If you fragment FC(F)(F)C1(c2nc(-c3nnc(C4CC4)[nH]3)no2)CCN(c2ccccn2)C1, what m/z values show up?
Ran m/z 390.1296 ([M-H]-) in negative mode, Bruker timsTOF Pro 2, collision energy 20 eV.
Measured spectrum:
{"msms": [
  {"mz": 149.0463, "intensity": 2},
  {"mz": 244.0636, "intensity": 9},
  {"mz": 264.0698, "intensity": 30},
  {"mz": 284.0764, "intensity": 53},
  {"mz": 390.1295, "intensity": 100}
]}
Ion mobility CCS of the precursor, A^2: 201.1
